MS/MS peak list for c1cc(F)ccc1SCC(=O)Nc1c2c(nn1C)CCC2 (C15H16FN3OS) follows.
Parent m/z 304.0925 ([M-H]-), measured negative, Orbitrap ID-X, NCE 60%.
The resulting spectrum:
s over 30%:
95.0302, 127.0023
m 5 to 30%:
136.0881, 141.0181
w up to 5%:
140.0103, 166.9974
